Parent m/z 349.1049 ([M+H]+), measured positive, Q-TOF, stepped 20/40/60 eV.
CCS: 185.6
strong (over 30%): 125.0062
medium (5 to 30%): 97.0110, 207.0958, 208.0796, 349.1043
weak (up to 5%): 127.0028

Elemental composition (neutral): C17H20N2O2S2. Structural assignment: Cc1cscc1C(=O)NCC(NC(=O)c1cscc1C)C1CC1.
